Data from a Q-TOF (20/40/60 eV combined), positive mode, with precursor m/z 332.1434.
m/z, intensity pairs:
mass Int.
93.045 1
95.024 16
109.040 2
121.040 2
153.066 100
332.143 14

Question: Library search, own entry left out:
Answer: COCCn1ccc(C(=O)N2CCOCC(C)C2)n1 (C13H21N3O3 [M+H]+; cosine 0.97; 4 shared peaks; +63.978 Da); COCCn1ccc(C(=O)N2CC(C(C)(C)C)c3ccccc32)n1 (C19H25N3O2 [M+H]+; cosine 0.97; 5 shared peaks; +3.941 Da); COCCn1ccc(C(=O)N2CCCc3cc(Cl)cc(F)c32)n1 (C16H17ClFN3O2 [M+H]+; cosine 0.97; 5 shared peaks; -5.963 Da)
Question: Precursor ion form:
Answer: [M+H]+
Question: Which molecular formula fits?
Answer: C17H21N3O2S
Question: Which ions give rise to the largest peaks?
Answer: 153.066 C7H9N2O2+; 95.024 C4H3N2O+
Question: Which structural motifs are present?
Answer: amide, methoxy, thioether, benzene ring, pyrazole
Question: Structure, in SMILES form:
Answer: COCCn1ccc(C(=O)N2CC(C)(C)Sc3ccccc32)n1
